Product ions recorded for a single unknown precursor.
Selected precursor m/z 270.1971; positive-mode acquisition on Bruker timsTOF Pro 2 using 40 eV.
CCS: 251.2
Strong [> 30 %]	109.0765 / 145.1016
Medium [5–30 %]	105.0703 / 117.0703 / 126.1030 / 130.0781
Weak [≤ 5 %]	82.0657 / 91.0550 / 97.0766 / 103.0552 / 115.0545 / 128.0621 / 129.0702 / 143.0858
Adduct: [M+H]+
Neutral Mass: 269.1892
Precursor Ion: C17H24N3+
Fragments: 145.1016 C11H13+; 109.0765 C6H9N2+; 105.0703 C8H9+
Formula: C17H23N3
Rdbe: 8
Groups: secondary amine, benzene ring, pyrazole
Smiles: Cc1ccc2c(c1)C(NCc1c(C)n[nH]c1C)CCC2
